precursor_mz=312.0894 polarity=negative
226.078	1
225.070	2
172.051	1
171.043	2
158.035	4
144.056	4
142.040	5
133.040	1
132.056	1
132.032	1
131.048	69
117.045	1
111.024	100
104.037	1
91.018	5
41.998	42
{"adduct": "[M-H]-", "neutral_mass": "313.0975", "formula": "C15H12FN5O2", "groups": "amide, benzene ring, aryl fluoride", "smiles": "O=C(COc1ccc(F)cc1)Nc1ccc(-n2cnnn2)cc1", "instrument": "Orbitrap ID-X", "collision_energy": "60% (normalized)"}
